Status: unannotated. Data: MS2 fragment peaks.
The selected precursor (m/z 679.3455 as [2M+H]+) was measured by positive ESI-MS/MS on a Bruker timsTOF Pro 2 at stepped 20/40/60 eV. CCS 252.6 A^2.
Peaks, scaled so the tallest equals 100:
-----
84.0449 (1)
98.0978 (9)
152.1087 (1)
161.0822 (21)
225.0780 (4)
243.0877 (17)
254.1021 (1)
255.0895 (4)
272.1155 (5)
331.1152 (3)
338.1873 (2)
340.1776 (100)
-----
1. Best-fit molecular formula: C18H21N5O2
2. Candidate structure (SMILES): O=C(Nc1ccccc1-c1nnc[nH]1)C1CC(=O)N(C2CCCC2)C1
3. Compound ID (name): 1-cyclopentyl-5-oxo-N-[2-(4H-1,2,4-triazol-3-yl)phenyl]pyrrolidine-3-carboxamide
